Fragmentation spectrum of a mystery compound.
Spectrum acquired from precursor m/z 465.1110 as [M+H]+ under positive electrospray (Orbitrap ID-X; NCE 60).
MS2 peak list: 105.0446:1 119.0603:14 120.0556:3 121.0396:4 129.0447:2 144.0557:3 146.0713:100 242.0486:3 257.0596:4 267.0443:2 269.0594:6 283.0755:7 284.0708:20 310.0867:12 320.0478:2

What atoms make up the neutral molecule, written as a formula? C22H18Cl2N8. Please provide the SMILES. N(CCNc1ncc(-c2ncc(C)[nH]2)c(-c2ccc(Cl)cc2Cl)n1)c1ccc(C#N)cn1.
